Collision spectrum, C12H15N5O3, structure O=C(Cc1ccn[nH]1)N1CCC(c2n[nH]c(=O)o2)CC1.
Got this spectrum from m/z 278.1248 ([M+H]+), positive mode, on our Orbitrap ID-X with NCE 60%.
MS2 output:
<mz>55.0540 56.0492 81.0444 82.0648 84.0804 96.0804 99.0550 109.0394 109.0757 112.0754 170.0924</mz>
<abundance>3 12 100 2 16 2 17 2 3 17 11</abundance>
<label>"C4H7+" "C3H6N+" "C4H5N2+" "C5H8N+" "C5H10N+" "C6H10N+" "C4H7N2O+" "C5H5N2O+" "C6H9N2+" "C6H10NO+" "C7H12N3O2+"</label>
